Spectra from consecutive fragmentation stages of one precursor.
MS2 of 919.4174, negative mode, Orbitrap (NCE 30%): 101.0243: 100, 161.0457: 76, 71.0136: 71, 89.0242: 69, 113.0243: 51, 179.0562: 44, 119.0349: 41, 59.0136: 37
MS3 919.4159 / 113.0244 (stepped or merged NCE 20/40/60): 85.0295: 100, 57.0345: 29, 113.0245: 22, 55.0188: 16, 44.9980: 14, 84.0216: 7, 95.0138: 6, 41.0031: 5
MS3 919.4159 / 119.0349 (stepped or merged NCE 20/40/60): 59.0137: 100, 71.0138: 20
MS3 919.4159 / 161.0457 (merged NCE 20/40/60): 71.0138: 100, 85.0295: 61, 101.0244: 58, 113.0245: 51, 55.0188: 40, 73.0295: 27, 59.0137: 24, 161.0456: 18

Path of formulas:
C43H67O21-, minus C38H62O18 gives C5H5O3-
C43H67O21-, minus C39H60O17 gives C4H7O4-
C43H67O21-, minus C37H58O16 gives C6H9O5-
{"adduct": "[M+HCOO]-", "formula": "C42H66O19", "smiles": "COC1C(O)C(OC2CCC3(C)C(CCC4C3CCC35COC6(COC(=O)C6)C3CCC45O)C2)OC(C)C1OC1OC(CO)C(OC2OC(CO)C(O)C(O)C2O)C(O)C1O"}
